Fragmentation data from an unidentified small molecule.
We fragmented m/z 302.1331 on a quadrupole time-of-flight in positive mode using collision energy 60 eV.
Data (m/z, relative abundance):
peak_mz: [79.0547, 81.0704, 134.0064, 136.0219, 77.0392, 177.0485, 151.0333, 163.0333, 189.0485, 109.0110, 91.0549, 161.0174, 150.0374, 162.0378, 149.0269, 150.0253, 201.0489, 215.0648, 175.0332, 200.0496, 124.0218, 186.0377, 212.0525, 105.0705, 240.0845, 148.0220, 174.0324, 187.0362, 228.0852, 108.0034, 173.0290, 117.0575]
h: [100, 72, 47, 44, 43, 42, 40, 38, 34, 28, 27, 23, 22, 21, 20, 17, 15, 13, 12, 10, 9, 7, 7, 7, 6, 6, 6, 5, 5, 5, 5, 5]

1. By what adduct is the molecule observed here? [M+H]+
2. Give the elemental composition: C16H19N3OS
3. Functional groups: amide, aniline nitrogen, benzene ring, pyrrolidine, thiazole
4. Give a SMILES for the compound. NC(=O)C1CC2CCCCC2N1c1nc2ccccc2s1
